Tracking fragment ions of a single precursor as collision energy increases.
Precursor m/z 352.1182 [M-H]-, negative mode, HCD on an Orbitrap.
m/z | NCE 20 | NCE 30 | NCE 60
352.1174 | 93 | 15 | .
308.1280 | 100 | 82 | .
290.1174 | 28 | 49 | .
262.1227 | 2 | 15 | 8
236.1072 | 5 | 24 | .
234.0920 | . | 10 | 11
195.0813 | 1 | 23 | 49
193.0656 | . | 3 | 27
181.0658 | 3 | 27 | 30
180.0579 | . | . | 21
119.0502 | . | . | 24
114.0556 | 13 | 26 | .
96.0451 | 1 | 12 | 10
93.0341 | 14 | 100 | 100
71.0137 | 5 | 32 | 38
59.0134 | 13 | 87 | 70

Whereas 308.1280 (C19H18NO3-) is the most intense fragment under gentle conditions, 93.0341 (C6H5O-) prevails under harsh ones.
formula	C20H19NO5
class	Organoheterocyclic compounds > Benzopyrans > 1-benzopyrans
smiles	NC(CC1c2ccccc2Oc2ccccc21)(C(=O)O)C1CC1C(=O)O
